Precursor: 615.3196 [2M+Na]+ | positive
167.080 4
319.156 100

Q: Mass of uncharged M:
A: 296.1637
Q: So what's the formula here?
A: C17H20N4O
Q: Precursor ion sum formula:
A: C34H40N8NaO2+
Q: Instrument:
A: Bruker timsTOF Pro 2
Q: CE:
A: 60 eV
